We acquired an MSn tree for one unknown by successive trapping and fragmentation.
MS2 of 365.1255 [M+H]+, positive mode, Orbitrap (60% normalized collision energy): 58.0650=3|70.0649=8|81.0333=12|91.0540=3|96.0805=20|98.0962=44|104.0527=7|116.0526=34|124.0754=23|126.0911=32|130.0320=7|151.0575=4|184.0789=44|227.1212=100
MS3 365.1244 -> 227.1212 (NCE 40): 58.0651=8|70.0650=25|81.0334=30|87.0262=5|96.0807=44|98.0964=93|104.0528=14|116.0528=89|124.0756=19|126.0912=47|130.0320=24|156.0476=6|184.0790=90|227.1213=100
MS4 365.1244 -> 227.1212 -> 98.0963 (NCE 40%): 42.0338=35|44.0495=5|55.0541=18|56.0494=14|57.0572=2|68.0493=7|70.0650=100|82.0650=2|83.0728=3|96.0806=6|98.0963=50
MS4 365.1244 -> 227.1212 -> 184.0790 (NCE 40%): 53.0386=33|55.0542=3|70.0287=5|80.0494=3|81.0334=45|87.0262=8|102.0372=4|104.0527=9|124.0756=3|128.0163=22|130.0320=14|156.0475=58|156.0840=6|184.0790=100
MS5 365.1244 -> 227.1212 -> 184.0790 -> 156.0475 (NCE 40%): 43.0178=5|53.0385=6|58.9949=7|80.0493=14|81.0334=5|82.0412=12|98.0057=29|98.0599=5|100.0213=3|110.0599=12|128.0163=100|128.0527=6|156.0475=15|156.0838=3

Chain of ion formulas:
C14H20F3N4O2S+ -(C3HF3N2O)-> C11H19N2OS+ -(C5H7NOS)-> C6H12N+
C14H20F3N4O2S+ -(C3HF3N2O)-> C11H19N2OS+ -(C2H5N)-> C9H14NOS+ -(C2H4)-> C7H10NOS+
- Predicted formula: C14H19F3N4O2S
- Give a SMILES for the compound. O=C(C1CCCN(Cc2nnc(C(F)(F)F)o2)C1)N1CCSCC1
